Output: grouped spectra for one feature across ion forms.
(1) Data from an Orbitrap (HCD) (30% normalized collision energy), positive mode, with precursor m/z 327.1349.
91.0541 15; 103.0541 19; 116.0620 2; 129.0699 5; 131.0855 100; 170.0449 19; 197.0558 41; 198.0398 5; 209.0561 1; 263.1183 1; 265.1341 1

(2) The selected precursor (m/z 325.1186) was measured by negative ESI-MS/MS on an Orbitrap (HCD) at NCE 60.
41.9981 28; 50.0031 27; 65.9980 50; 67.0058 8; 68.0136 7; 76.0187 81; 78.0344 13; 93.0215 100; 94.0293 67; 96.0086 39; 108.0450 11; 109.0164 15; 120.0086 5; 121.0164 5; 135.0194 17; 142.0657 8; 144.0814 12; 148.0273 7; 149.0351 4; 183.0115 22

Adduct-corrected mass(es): 326.1276 from 327.1349 as [M+H]+; 326.1259 from 325.1186 as [M-H]-.
{"formula": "C18H18N2O4", "fragments": "from the [M+H]+ precursor, 197.0558 C8H9N2O4+, 131.0855 C10H11+, 129.0699 C10H9+, 103.0541 C8H7+, 91.0541 C7H7+", "smiles": "COc1cc(C(=O)O)nc(C(=O)NCC2(c3ccccc3)CC2)c1"}
